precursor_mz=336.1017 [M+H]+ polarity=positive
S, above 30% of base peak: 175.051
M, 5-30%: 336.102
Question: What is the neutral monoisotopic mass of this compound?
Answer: 335.0940
Question: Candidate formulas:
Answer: C15H17N3O4S (+1.3 ppm), C12H24ClF2NOS2 (-3.5 ppm), C14H20Cl2FN3O (-6.9 ppm); 75 CHNOPSFCl formulas within 10 ppm
Question: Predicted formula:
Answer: C15H17N3O4S
Question: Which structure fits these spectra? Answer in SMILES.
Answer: Cn1cc(C(=O)N2CC3CS(=O)(=O)CC3C2)c(-c2ccoc2)n1
Question: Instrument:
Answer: Bruker timsTOF Pro 2
Question: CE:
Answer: 20 eV
Question: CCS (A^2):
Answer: 174.6
